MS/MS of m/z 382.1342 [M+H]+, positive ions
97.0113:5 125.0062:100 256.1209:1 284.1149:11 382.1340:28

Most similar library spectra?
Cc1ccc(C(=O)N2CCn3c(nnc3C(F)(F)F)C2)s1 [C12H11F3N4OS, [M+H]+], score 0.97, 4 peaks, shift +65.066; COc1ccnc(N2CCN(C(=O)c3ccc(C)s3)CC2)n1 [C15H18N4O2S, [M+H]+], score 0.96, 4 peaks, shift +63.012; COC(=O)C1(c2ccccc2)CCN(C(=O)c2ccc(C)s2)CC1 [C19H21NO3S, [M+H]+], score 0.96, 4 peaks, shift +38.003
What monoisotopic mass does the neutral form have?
381.1259
Formula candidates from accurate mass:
C19H19N5O2S (+2.6 ppm), C15H19N5O7 (-4.0 ppm), C9H25Cl2N7O5 (-6.6 ppm); 117 CHNOPSFCl formulas within 10 ppm
Determine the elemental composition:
C19H19N5O2S
Structure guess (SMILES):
c1cncc(-c2noc(C34CCCC3CN(C(=O)c3cc(C)cs3)C4)n2)n1
Instrument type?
Bruker timsTOF Pro 2
CE:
20/40/60 eV combined
CCS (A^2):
186.8
